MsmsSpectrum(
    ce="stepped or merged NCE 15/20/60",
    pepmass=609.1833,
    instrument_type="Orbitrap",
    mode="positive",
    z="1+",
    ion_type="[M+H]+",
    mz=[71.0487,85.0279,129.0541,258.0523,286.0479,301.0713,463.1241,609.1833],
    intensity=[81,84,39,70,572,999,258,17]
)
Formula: C28H32O15
Groups: phenol; alcohol; methoxy; glycoside; benzene ring
Smiles: COc1ccc(-c2cc(=O)c3c(O)cc(OC4OC(COC5OC(C)C(O)C(O)C5O)C(O)C(O)C4O)cc3o2)cc1O
Name: diosmin
Reported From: Citrus reticulata, Citrus deliciosa and others
